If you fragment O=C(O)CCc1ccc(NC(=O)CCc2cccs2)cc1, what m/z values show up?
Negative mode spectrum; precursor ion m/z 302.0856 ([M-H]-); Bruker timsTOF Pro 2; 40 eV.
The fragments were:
- above 30% of base peak: 92.0524, 111.0269, 120.0825, 230.0639
- 5-30%: 92.0492, 113.0043, 118.0658, 137.0054, 158.0612, 186.0914
- below 5%: 144.0444, 176.0502
CCS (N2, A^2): 169.8
